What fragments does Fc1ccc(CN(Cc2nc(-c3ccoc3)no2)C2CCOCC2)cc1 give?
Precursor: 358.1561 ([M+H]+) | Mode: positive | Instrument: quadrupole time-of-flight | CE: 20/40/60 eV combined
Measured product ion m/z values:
83.030 44; 109.046 1000 <C7H6F+>; 178.103 62 <C11H13FN+>; 222.130 629 <C13H17FNO+>
CCS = 184.8
